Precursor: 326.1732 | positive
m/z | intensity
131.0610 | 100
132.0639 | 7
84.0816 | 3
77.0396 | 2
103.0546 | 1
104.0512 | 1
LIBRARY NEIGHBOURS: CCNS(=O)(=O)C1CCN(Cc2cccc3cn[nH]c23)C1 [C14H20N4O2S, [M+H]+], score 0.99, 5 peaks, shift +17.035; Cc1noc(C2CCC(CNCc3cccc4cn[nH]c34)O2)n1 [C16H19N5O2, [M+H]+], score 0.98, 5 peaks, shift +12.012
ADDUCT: [M+H]+
FORMULA: C16H19N7O
FRAGMENTS: 131.0610 C8H7N2+
DIAGNOSTIC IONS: 84.0816 = tetrahydropyridinium (piperidine type), 77.0396 = phenyl
SMILES: NC(=O)c1ncn(C2CCCN(Cc3cccc4cn[nH]c34)C2)n1
INSTRUMENT: Bruker timsTOF Pro 2
COLLISION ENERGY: 40 eV
CCS: 172.7
